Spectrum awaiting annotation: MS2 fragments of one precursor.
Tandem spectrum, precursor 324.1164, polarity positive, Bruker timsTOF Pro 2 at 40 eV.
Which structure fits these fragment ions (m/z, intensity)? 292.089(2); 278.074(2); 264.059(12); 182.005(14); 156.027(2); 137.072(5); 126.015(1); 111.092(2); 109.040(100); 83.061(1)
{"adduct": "[M+H]+", "formula": "C15H15F2N3O3", "smiles": "CCn1nc(C)cc1C(=O)Nc1cc(F)c(F)cc1C(=O)OC"}
